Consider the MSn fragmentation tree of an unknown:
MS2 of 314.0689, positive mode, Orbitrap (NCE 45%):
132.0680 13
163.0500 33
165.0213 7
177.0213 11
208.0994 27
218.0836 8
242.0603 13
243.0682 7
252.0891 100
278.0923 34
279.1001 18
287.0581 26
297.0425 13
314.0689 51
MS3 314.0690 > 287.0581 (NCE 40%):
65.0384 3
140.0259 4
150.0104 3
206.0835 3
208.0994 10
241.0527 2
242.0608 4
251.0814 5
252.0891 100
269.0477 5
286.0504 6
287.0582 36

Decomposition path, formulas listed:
C16H13ClN3O2+ -(CHN)-> C15H12ClN2O2+
Adduct	[M+H]+
Formula	C16H12ClN3O2
Smiles	Nc1c(-c2ccc(Cl)cc2)cnn1-c1ccc(C(=O)O)cc1
